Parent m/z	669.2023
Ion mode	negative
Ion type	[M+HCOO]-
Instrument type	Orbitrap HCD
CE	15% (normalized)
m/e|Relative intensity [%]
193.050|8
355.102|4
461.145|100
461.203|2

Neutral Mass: 624.2054
Precursor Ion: C30H37O17-
Fragments: 461.145 C23H25O10-, 355.102 C16H19O9-, 193.050 C10H9O4-
Formula: C29H36O15
Rdbe: 12
Groups: ester, alcohol, methoxy, glycoside, benzene ring
Smiles: OC1C(O)C(CO)OC(Oc2ccc(C=CC(=O)OCc3ccc(OC4OC(CO)C(O)C(O)C4O)cc3)cc2OC)C1O
Name: Bletilloside A
